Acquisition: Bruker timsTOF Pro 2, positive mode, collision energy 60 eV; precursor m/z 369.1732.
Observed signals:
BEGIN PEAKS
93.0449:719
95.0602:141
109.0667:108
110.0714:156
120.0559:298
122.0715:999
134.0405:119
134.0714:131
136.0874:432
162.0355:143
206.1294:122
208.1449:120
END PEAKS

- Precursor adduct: [M+H]+
- From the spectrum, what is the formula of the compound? C20H21FN4O2
- Top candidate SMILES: O=C(Nc1cccnc1N1CCC(CO)CC1)c1cc2c(F)cccc2[nH]1
